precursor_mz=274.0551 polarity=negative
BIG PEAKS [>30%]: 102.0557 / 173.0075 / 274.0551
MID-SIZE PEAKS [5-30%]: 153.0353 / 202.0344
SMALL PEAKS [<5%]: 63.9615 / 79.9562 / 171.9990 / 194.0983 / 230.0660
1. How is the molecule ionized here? [M-H]-
2. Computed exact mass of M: 275.0628
3. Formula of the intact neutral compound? C11H14FNO4S
4. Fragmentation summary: 202.0344 C8H9FNO2S-, 173.0075 C7H6FO2S-, 102.0557 C4H8NO2-
5. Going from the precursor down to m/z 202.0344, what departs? C3H4O2
6. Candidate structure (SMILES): CC(C(=O)O)N(C)S(=O)(=O)Cc1ccc(F)cc1
7. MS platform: Bruker timsTOF Pro 2
8. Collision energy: 20 eV
9. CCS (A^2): 164.8
